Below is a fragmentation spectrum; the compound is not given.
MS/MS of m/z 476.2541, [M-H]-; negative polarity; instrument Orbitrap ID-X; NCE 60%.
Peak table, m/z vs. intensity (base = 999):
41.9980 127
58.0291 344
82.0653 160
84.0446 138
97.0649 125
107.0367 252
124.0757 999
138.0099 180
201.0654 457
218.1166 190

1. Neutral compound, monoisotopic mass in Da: 477.2628
2. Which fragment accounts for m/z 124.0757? C7H10NO-
3. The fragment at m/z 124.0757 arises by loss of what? C21H24N2O3
4. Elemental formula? C28H35N3O4
5. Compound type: Benzene and substituted derivatives / Benzoic acids and derivatives
6. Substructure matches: amide, methoxy, benzene ring, piperidine
7. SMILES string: C1CCC(N(C(=O)c2ccc(OC)cc2)C2(C(=O)NCc3ccccc3)CCN(C(C)=O)CC2)C1
8. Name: 1-ACETYL-N-BENZYL-4-(N-CYCLOPENTYL4-METHOXYBENZAMIDO)PIPERIDINE-4-CARBOXAMIDE
